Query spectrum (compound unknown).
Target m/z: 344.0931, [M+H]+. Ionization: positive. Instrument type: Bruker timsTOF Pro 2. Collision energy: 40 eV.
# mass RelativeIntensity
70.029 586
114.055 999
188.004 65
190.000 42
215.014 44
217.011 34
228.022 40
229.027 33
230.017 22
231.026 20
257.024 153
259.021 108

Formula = C15H19Cl2N3O2
Rdbe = 7
Smiles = O=C(N1CCOCC1)N1CCN(c2cccc(Cl)c2Cl)CC1
